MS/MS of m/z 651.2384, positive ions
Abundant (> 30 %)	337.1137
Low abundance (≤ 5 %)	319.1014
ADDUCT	[2M+Na]+
FORMULA	C15H17F3N2O2
INSTRUMENT	Bruker timsTOF Pro 2
COLLISION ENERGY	stepped 20/40/60 eV
CCS	236.8
